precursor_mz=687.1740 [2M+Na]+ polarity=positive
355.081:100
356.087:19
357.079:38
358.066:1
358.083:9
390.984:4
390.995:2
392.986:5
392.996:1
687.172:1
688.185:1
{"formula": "C17H17ClN2O3", "fragments": "355.081 C17H17ClN2NaO3+", "instrument": "Bruker timsTOF Pro 2", "collision_energy": "20/40/60 eV combined", "ccs": "248.9"}
